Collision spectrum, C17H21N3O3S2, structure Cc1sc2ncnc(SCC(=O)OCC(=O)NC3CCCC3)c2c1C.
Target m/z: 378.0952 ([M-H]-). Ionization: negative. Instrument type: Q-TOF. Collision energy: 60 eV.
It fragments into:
**large [>30%]** 163.035 [C8H7N2S-], 84.083 [C5H10N-]
**medium [5-30%]** 209.020, 207.006 [C9H7N2S2-], 194.000, 192.990 [C8H5N2S2-], 180.034, 179.030, 177.979 [C8H4NS2-], 176.043, 175.033, 173.018, 150.019, 148.011 [C7H4N2S-], 143.084, 142.096, 142.088 [C7H12NO2-], 134.007 [C7H4NS-]
**small [<5%]** 237.139, 104.049 [C7H6N-]
